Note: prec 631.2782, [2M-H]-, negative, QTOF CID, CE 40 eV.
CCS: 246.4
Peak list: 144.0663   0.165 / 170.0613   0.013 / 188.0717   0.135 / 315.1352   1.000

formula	C17H20N2O4
fragments	315.1352 C17H19N2O4-, 144.0663 C6H10NO3-
smiles	Cn1cc(CC(=O)N2CCOC(CC(=O)O)C2)c2ccccc21
